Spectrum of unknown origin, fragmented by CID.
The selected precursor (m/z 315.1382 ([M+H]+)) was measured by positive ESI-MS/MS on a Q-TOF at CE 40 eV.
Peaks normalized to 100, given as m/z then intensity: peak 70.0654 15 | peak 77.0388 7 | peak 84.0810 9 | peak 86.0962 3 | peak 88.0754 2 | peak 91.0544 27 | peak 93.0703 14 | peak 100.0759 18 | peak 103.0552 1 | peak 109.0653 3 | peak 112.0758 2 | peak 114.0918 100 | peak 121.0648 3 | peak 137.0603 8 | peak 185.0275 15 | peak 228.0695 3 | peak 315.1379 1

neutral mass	314.1300
precursor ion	C14H23N2O4S+
formula	C14H22N2O4S
name	2-methoxy-5-methyl-N-[2-(morpholin-4-yl)ethyl]benzene-1-sulfonamide
smiles	COc1ccc(C)cc1S(=O)(=O)NCCN1CCOCC1
